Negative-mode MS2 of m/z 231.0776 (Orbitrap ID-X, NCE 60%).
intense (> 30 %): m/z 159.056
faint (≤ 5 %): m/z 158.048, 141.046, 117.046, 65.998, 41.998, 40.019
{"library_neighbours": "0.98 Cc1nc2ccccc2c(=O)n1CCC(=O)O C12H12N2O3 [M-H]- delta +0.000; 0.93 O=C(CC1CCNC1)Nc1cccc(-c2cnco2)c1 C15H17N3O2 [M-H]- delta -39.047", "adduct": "[M-H]-", "formula": "C12H12N2O3", "smiles": "Cc1nc2ccccc2c(=O)n1C(C)C(=O)O"}
